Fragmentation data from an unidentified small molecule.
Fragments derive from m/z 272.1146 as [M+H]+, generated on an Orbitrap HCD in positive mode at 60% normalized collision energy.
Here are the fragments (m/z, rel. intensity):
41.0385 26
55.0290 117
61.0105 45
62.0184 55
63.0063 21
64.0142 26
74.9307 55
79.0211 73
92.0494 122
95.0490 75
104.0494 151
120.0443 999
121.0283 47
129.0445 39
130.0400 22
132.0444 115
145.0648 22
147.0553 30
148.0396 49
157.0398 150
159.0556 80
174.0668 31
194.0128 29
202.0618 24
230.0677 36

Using [M+H]+, the arithmetic 272.1146 - 1.0073 gives 271.1073 Da for M.
10 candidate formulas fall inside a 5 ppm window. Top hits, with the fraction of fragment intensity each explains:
C13H13N5O2 +1.5 ppm, 88%
C10H14FN5O3 -2.7 ppm, 72%
C13H21NOS2 +3.2 ppm, 65%
C8H14ClN9 +4.6 ppm, 31%
C11H18N3O3P -4.6 ppm, 73%
Fragment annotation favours C13H13N5O2, with a +1.5 ppm error and RDBE of 10.
Top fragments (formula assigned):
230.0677 C10H8N5O2+, loss of propene (C3H6)
95.0490 C6H7O+, loss of C7H7N5O
Identified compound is Zaprinast; C13H13N5O2; CCCOc1ccccc1-c1nc2[nH][nH]nc-2c(=O)n1
